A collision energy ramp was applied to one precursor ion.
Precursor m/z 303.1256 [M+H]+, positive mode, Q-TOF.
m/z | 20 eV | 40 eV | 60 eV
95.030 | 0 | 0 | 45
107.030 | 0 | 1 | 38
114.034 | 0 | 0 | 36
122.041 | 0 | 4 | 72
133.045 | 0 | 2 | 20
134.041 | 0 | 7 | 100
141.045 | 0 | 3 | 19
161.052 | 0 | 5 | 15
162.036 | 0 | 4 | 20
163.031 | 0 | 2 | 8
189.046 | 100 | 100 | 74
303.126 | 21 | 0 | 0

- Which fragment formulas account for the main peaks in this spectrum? 189.046 C10H6FN2O+; 161.052 C9H6FN2+; 141.045 C9H5N2+; 95.030 C6H4F+
- State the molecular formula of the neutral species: C15H15FN4O2
- SMILES: CC1(C(N)=O)CN(C(=O)c2cnn(-c3ccccc3F)c2)C1
- Library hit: 1-[1-(2-fluorophenyl)-1H-pyrazole-4-carbonyl]-3-methylazetidine-3-carboxamide
